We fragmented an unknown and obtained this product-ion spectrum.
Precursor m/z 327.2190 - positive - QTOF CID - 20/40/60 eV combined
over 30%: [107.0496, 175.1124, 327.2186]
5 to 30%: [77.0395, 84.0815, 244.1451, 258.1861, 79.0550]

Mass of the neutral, [M+H]+ basis: 327.2190 - 1.0073 = 326.2117 Da
Mass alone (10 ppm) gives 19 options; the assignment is C19H26N4O, error +3.3 ppm, RDBE 9.
Fragment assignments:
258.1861 C17H24NO+, loss of C2H3N3
175.1124 C12H15O+, loss of C7H12N4
107.0496 C7H7O+, loss of C12H20N4
84.0815 C5H10N+, loss of C14H17N3O; tetrahydropyridinium (piperidine type)
79.0550 C6H7+, loss of C13H20N4O
77.0395 C6H5+, loss of C13H22N4O; phenyl
Product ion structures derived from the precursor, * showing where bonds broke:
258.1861 *C1CCCN(Cc2cccc(OC3CCCC3)c2)C1
175.1124 *Cc1cccc(OC2CCCC2)c1
107.0496 *Cc1cccc(O*)c1
84.0815 *C1CCCN(*)C1
The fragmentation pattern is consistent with c1cc(CN2CCCC(n3cncn3)C2)cc(OC2CCCC2)c1, formula C19H26N4O.
